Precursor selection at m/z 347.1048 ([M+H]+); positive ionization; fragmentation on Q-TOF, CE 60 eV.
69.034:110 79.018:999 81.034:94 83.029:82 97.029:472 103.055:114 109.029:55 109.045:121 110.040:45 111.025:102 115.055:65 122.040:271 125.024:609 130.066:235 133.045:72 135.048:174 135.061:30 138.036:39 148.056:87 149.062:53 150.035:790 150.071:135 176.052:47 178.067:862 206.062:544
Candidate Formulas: C16H21F2O2PS (+2.1 ppm), C12H16ClF5N4 (-2.4 ppm), C17H15FN2O5 (+3.0 ppm), C16H23ClO4S (-8.8 ppm); 94 CHNOPSFCl formulas within 10 ppm
Formula: C17H15FN2O5
Smiles: O=C(O)c1ccc(CNC(=O)c2cc(N3CCCC3=O)ccc2F)o1
